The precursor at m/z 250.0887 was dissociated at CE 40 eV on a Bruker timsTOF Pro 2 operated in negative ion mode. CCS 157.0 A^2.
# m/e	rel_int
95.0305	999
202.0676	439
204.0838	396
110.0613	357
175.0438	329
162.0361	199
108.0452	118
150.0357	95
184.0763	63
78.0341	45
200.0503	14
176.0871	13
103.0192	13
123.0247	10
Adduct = [M-H]-
Formula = C13H14FNO3
Smiles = O=C(O)C1CCCCN1C(=O)c1ccc(F)cc1
Name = 1-(4-fluorobenzoyl)piperidine-2-carboxylic acid
